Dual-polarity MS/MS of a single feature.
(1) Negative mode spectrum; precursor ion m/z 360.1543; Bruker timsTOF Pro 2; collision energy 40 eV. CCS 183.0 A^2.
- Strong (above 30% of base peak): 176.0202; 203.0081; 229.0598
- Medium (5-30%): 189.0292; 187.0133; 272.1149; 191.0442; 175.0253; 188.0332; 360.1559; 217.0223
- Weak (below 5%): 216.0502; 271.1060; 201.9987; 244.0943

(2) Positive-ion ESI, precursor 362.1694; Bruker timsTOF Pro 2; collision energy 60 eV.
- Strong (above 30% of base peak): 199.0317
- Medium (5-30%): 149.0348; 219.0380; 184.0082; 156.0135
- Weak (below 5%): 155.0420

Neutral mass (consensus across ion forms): 361.1616 from 360.1543 as [M-H]-, 361.1621 from 362.1694 as [M+H]+
FORMULA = C16H22F3N3O3
FRAGMENTS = from the [M-H]- precursor, 272.1149 C13H15F3N2O-, 203.0081 C7H2F3N2O2-, 189.0292 C7H4F3N2O-, 187.0133 C7H2F3N2O-, 176.0202 C6H3F3N2O-
SMILES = COc1cc(C(F)(F)F)ncc1NC(=O)N1CCOCC1CC(C)C
